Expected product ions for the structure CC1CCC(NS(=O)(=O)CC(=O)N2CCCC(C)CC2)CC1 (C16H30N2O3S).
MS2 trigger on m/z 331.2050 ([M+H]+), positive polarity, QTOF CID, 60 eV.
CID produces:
ion at 112.113, 100.0 C7H14N+; ion at 126.128, 61.2 C8H16N+; ion at 140.107, 37.8 C8H14NO+; ion at 84.081, 28.9 C5H10N+; ion at 83.086, 23.7 C6H11+; ion at 97.102, 19.8 C7H13+; ion at 95.086, 14.8 C7H11+; ion at 98.097, 11.2 C6H12N+; ion at 154.123, 9.9 C9H16NO+; ion at 114.128, 7.5 C7H16N+; ion at 98.061, 3.7 C5H8NO+; ion at 123.081, 3.0 C8H11O+; ion at 111.081, 2.8 C7H11O+; ion at 70.065, 2.8 C4H8N+
Ion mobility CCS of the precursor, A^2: 182.3
